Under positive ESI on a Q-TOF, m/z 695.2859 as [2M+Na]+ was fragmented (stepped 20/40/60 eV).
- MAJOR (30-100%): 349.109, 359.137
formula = C20H20N2O3
precursor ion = C40H40N4NaO6+
fragments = 359.137 C20H20N2NaO3+
